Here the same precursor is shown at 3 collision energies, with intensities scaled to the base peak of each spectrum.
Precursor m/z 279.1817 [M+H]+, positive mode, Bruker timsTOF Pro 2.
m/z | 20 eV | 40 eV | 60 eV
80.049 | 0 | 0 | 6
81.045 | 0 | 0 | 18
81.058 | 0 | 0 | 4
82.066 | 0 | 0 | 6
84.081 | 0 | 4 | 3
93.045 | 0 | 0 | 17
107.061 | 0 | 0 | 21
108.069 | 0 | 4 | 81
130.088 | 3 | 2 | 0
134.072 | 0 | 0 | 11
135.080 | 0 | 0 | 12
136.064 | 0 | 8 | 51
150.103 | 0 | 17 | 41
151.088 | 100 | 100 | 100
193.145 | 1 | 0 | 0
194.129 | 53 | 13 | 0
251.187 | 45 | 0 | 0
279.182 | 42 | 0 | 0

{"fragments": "251.187 C13H23N4O+, 194.129 C10H16N3O+, 151.088 C8H11N2O+, 150.103 C8H12N3+, 136.064 C7H8N2O+, 134.072 C7H8N3+, 108.069 C6H8N2+, 107.061 C6H7N2+", "formula": "C14H22N4O2", "smiles": "CCC1C(=O)NCCN1C(=O)c1cc(C(C)C)n(C)n1"}
